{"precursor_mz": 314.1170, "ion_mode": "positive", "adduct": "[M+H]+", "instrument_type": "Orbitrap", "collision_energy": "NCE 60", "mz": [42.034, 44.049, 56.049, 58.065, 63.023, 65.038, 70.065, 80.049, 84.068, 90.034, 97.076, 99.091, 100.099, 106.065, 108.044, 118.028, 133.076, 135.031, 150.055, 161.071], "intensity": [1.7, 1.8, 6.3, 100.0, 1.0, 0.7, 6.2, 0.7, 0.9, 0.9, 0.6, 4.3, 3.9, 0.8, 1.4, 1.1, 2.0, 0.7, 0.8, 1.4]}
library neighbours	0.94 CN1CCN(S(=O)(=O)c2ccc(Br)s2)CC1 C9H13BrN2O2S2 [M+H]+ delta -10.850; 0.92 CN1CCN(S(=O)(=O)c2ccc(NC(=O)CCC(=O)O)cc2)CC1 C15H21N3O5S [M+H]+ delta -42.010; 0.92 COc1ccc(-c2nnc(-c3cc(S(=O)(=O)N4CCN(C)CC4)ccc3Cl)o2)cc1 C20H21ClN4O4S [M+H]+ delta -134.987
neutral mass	313.1096
candidate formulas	C13H19N3O4S (+0.3 ppm), C16H16ClN5 (+1.0 ppm), C13H16F5NO2 (-1.3 ppm), C8H14F3N7O3 (-4.1 ppm); 23 CHNOPSFCl formulas within 5 ppm
formula	C13H19N3O4S
precursor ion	C13H20N3O4S+
smiles	COC(=O)c1ccc(S(=O)(=O)N2CCN(C)CC2)nc1C
